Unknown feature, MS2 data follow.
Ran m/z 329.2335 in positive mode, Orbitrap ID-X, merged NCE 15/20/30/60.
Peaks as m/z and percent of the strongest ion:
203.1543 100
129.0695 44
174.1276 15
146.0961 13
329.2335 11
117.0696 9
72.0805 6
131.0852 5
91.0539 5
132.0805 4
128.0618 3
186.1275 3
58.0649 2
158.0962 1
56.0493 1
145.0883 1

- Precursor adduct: [M+H]+
- Formula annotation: C19H28N4O
- What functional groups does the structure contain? primary amine; tertiary amine; benzene ring; pyrrolidine
- What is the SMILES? CC(c1nc(C(C)(C)C)no1)N1CC(CN)C(c2ccccc2)C1
